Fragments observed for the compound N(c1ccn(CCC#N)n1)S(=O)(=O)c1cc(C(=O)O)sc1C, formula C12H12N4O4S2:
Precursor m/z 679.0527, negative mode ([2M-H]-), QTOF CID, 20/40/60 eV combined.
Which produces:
97.012 4 C5H5S-
160.973 41 C5H5O2S2-
242.007 100 C8H8N3O2S2-
285.996 24 C9H8N3O4S2-
